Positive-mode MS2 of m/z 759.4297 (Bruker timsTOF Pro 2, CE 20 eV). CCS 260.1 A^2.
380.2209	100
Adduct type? [2M+H]+. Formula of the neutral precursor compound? C20H25N7O. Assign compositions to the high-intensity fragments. 380.2209 C20H26N7O+. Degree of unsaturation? 12.
